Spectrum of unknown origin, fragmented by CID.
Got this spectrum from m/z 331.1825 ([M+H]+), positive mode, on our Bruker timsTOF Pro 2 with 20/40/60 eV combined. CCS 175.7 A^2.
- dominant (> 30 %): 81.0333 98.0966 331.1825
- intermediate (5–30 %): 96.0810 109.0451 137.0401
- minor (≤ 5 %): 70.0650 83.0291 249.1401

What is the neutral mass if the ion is [M+H]+? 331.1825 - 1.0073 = 330.1752 Da.
formula_candidates=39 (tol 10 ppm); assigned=C19H23FN2O2; error=+2.6 ppm; rdbe=9
Reading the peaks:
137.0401 C8H6FO+, loss of C11H18N2O
109.0451 C7H6F+, loss of C12H18N2O2; fluorobenzyl
98.0966 C6H12N+, loss of C13H12FNO2
96.0810 C6H10N+, loss of C13H14FNO2
81.0333 C5H5O+, loss of C14H19FN2O
70.0650 C4H8N+, loss of C15H16FNO2
Product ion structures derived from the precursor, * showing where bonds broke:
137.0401 *C(=O)c1cc(F)ccc1C
109.0451 *c1cc(F)ccc1C
98.0966 *C1CCN(C)CC1
96.0810 *C1CCN(C)CC1
The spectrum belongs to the C19H23FN2O2 compound c1c(F)ccc(C)c1C(=O)N(Cc1ccco1)C1CCN(C)CC1.
